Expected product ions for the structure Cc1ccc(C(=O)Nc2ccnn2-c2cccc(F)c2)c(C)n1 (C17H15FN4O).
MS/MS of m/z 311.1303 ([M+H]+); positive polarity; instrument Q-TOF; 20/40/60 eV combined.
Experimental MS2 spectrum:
strong (>30%): 106.066 134.061 311.131
medium (5-30%): 77.039 79.055 178.078
weak (<5%): 78.037 91.042 108.081 124.056
